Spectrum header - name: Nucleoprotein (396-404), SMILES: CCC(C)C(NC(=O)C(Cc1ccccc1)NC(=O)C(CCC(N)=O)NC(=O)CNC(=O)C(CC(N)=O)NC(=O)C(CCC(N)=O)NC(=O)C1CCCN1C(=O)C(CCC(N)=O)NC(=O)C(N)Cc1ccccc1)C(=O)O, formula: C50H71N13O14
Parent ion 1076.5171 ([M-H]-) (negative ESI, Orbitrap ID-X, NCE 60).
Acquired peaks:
127.0505 = 100%, 170.0930 = 61%, 130.0868 = 61% [C6H12NO2-], 109.0405 = 50%
